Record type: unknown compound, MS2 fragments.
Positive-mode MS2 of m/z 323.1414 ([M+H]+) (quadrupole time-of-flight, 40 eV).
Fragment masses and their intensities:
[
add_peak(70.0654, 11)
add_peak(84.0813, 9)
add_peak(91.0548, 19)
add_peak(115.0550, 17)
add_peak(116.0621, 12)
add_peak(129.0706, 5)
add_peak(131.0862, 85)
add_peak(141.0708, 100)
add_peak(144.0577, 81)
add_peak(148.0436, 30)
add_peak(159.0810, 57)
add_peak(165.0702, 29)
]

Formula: C16H22N2O3S
Smiles: Cc1ccccc1C1CC1C(=O)N1CCCC1CS(N)(=O)=O
Name: {1-[2-(2-methylphenyl)cyclopropanecarbonyl]pyrrolidin-2-yl}methanesulfonamide
